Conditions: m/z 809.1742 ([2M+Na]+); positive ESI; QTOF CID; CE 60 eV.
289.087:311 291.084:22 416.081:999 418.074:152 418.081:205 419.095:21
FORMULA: C18H20ClN3O3S
